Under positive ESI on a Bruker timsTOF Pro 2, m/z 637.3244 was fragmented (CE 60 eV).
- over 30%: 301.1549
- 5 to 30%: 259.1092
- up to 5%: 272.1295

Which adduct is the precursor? [2M+H]+. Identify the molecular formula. C17H22N2O4. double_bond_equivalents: 8. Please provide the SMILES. CC(C)N1CC(C(=O)NCCc2cccc(C(=O)O)c2)CC1=O.
